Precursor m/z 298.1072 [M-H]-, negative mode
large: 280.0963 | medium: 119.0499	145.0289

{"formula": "C17H17NO4", "fragments": "280.0963 C17H14NO3-; 145.0289 C9H5O2-; 119.0499 C8H7O-", "rdbe": "10", "class": "Hydroxycinnamic acids and derivatives", "groups": "amide; phenol; alcohol; benzene ring", "smiles": "C(=Cc1ccc(O)cc1)C(=O)NCC(O)c1ccc(O)cc1", "name": "N-trans-p-Coumaroyloctopamine", "reported_from": "Solanum melongena", "instrument": "Orbitrap ID-X", "collision_energy": "NCE 20%"}
